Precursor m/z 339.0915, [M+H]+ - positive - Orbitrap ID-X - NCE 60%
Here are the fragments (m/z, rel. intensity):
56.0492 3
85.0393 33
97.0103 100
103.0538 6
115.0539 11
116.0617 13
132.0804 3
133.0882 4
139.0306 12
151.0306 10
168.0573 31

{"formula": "C16H19ClN2O2S", "smiles": "COC(C)(CNC(=O)NCc1cccs1)c1cccc(Cl)c1"}
